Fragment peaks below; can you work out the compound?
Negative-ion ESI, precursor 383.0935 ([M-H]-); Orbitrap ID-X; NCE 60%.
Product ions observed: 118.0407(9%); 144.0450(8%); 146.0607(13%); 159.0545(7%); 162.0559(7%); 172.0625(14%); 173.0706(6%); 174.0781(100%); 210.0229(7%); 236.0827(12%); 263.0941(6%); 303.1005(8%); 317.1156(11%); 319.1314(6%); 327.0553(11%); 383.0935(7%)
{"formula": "C17H16N6O3S", "groups": "lactam; aniline nitrogen; sulfonamide; benzene ring; pyridine", "smiles": "Cn1cnnc1-c1cncc(NS(=O)(=O)c2ccc3c(c2)CCC(=O)N3)c1", "name": "N-[5-(4-methyl-4H-1,2,4-triazol-3-yl)pyridin-3-yl]-2-oxo-1,2,3,4-tetrahydroquinoline-6-sulfonamide"}
